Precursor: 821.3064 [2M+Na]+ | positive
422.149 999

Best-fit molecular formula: C24H21N3O3. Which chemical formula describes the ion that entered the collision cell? C48H42N6NaO6+. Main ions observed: 422.149 C24H21N3NaO3+. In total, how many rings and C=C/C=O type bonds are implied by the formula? 16. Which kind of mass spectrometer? Bruker timsTOF Pro 2. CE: 20/40/60 eV combined. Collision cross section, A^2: 276.7.
